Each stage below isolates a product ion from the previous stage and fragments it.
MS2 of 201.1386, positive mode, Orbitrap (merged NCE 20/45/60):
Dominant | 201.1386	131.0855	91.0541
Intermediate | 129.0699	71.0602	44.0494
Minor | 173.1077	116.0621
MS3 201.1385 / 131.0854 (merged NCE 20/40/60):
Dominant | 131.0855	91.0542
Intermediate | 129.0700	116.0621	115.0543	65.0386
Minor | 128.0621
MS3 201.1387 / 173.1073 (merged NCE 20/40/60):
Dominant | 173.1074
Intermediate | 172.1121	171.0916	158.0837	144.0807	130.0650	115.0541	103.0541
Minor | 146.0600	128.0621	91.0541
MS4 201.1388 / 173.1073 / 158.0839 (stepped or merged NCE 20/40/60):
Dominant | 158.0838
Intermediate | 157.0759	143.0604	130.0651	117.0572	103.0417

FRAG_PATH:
C13H17N2+, minus C3H6N2 gives C10H11+
C13H17N2+, minus C2H4 gives C11H13N2+, minus CH3 gives C10H10N2+
Adduct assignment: [M+H]+. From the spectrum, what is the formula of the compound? C13H16N2. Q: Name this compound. Lopac-T-4264. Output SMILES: c1ccc2c(c1)CCCC2C1=NCCN1.
